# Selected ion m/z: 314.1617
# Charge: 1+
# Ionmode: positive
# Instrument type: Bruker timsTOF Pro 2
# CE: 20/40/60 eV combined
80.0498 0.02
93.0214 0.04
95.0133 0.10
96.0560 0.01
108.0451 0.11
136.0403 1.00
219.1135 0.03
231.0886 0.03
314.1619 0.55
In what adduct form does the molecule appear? [M+H]+
Formula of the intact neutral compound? C16H19N5O2
What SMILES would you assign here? COc1ccc(C(=O)N2CCC(Nc3cccnn3)CC2)cn1
